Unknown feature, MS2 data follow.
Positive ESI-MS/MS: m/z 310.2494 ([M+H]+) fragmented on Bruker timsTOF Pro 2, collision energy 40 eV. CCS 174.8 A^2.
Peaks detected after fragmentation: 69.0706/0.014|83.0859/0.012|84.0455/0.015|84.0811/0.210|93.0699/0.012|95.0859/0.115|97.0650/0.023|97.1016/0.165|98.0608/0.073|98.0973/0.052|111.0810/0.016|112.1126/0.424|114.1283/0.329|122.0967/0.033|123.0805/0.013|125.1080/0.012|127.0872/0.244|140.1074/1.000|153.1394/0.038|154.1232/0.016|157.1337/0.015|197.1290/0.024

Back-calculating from [M+H]+, 310.2494 - 1.0073 yields a neutral mass of 309.2421 Da.
My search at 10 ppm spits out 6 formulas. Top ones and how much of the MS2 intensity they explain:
C10H31N9S -0.6 ppm, 42%
C17H31N3O2 +1.6 ppm, 98%
C12H32ClN7 +4.4 ppm, 12%
C10H28FN9O +6.6 ppm, 43%
C15H30F3N3 +9.5 ppm, 43%
The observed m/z 140.1074 matches C8H14NO+, which is contained in C17H31N3O2 and absent from C15H30F3N3.
Most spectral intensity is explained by C17H31N3O2; it sits at +1.6 ppm with RDBE 4.
Peak-by-peak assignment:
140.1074 C8H14NO+, loss of C9H18N2O
127.0872 C6H11N2O+, loss of C11H21NO
114.1283 C7H16N+, loss of C10H16N2O2
112.1126 C7H14N+, loss of C10H18N2O2
97.1016 C7H13+, loss of C10H19N3O2
95.0859 C7H11+, loss of C10H21N3O2
84.0811 C5H10N+, loss of C12H22N2O2; tetrahydropyridinium (piperidine type)
Fragment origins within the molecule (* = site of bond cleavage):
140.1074 *C(=O)N1CCCCCCC1
114.1283 *N1CCCCCCC1
112.1126 *N1CCCCCCC1
97.1016 *CCCCCCC*
Verdict: N-[1-(2-methylpropanoyl)piperidin-4-yl]azocane-1-carboxamide, formula C17H31N3O2, SMILES CC(C)C(=O)N1CCC(NC(=O)N2CCCCCCC2)CC1.
